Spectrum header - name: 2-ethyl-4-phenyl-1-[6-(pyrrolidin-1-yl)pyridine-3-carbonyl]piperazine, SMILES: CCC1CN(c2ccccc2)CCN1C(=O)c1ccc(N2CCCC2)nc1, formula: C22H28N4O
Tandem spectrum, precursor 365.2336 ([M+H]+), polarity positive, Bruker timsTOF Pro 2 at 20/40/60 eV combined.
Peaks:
S, above 30% of base peak: 175.087 [C10H11N2O+], 365.234 [C22H29N4O+]. M, 5-30%: 147.092 [C9H11N2+], 148.100 [C9H12N2+], 177.103 [C10H13N2O+]. W, below 5%: 70.066 [C4H8N+], 120.081 [C8H10N+], 133.040 [C7H5N2O+], 135.056 [C7H7N2O+], 149.107 [C9H13N2+], 204.114 [C11H14N3O+], 253.134 [C16H17N2O+].
Ion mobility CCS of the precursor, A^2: 199.2
